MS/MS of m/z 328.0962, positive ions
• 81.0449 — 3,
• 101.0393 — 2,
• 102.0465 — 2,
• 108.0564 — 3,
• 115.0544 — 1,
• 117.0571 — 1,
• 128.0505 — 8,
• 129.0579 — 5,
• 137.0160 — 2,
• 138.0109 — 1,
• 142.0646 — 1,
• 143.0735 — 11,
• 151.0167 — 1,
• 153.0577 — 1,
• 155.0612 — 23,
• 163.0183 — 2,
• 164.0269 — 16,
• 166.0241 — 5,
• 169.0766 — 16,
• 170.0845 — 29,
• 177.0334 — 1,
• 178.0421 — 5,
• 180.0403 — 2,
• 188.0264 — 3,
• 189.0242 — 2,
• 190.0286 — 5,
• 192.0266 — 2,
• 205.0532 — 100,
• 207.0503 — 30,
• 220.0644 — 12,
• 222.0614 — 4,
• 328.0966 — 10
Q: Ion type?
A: [M+H]+
Q: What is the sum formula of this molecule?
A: C16H14ClN5O
Q: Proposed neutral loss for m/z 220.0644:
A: C5H4N2O
Q: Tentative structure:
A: Cn1ccc(C(NC(=O)c2ccnnc2)c2ccc(Cl)cc2)n1
Q: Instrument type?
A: Bruker timsTOF Pro 2
Q: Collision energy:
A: 20/40/60 eV combined
Q: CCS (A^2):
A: 186.5
